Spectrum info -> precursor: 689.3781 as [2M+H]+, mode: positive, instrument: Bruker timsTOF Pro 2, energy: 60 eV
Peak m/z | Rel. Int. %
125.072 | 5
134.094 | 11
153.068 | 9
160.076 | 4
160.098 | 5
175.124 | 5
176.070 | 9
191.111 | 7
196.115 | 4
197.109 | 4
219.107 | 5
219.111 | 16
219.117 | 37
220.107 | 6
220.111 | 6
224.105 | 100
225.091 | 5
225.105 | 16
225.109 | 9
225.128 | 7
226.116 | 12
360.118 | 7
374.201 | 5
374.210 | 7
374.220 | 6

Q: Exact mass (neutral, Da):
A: 344.1848
Q: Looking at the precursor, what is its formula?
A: C36H49N8O6+
Q: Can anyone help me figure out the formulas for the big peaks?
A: 224.105 C10H14N3O3+; 153.068 C7H9N2O2+; 134.094 C9H12N+
Q: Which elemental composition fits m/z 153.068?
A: C7H9N2O2+
Q: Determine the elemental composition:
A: C18H24N4O3
Q: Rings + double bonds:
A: 9
Q: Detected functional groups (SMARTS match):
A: amide, tertiary amine, benzene ring
Q: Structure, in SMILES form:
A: Cc1cccc(NC(=O)CN(C)C(=O)c2cc(CN(C)C)on2)c1C
